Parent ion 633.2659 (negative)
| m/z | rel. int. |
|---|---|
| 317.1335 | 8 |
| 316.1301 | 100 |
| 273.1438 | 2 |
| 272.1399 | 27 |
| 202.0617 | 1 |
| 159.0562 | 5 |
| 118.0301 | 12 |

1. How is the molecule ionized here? [2M-H]-
2. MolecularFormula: C16H19N3O4
3. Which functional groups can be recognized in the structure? carboxylic acid; amide; phenol; benzene ring; pyrazole
4. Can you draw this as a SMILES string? CCC(C)C(NC(=O)c1cc(-c2ccccc2O)[nH]n1)C(=O)O
5. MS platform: Bruker timsTOF Pro 2
6. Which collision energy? stepped 20/40/60 eV
7. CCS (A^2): 259.0
